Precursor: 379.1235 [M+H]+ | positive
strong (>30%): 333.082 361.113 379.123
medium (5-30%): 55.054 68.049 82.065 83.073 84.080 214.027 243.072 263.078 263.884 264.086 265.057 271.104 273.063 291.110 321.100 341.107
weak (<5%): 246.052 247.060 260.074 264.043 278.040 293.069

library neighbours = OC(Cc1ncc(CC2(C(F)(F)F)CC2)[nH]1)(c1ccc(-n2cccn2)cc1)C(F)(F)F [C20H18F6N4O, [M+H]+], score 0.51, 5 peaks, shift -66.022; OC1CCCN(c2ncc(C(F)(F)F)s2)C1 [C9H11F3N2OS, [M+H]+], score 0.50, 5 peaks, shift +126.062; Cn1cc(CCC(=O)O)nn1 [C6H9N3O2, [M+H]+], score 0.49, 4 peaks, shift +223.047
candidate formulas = C9H21ClF2N8O2S (-0.7 ppm), C18H25Cl2FO3 (-0.7 ppm), C17H16F6N2O (-1.2 ppm), C11H19ClN8O5 (-1.2 ppm), C18H23N2O3PS (-1.3 ppm); 69 CHNOPSFCl formulas within 5 ppm
formula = C17H16F6N2O
fragments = 361.113 C17H15F6N2+; 333.082 C15H11F6N2+; 321.100 C17H13F4N2+; 271.104 C16H13F2N2+; 82.065 C5H8N+
neutral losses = H2O (water) to 361.113
diagnostic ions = 84.080 = tetrahydropyridinium (piperidine type)
class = 4-quinolinemethanols
name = mefloquine
smiles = OC(c1cc(C(F)(F)F)nc2c(C(F)(F)F)cccc12)C1CCCCN1
instrument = Orbitrap ID-X, MSn scans merged into one pseudo-MS2
collision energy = merged NCE 20/40/45/60
